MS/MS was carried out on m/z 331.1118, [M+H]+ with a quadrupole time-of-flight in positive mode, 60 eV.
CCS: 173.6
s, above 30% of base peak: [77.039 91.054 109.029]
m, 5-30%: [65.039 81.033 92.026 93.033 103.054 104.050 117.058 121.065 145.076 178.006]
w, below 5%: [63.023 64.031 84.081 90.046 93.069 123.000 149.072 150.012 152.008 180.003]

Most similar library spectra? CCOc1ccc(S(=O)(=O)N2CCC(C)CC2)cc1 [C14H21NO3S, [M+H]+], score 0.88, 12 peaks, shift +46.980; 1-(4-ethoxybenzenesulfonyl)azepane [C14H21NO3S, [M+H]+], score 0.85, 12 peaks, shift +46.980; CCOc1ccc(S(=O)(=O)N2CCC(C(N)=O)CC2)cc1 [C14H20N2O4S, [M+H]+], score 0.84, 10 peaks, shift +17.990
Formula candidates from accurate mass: C25H14O (+0.2 ppm), C11H17F3N2O6 (+2.0 ppm), C17H18N2O3S (+2.2 ppm), C14H20Cl2N4O (+9.4 ppm); 74 CHNOPSFCl formulas within 10 ppm
Top-ranked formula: C17H18N2O3S
Proposed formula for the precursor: C17H19N2O3S+
Label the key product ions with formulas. 145.076 C9H9N2+, 92.026 C6H4O+, 91.054 C7H7+, 77.039 C6H5+, 65.039 C5H5+
Give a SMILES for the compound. CCOc1ccc(S(=O)(=O)N2CCN=C2c2ccccc2)cc1
Title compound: 1-(4-ethoxybenzenesulfonyl)-2-phenyl-4,5-dihydro-1H-imidazole
